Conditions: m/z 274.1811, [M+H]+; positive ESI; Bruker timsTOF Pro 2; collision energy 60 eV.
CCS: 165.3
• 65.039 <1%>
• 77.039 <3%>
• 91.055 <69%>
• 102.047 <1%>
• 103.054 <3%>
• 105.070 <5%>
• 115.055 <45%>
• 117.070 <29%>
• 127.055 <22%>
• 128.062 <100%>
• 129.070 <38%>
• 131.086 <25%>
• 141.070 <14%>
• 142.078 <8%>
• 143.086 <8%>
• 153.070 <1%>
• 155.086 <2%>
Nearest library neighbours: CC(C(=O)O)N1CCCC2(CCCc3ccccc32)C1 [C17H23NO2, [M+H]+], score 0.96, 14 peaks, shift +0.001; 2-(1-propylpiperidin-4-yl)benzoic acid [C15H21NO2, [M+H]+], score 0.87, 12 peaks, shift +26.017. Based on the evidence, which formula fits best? C17H23NO2. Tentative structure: O=C(O)CCN1CCCC2(CCCc3ccccc32)C1.
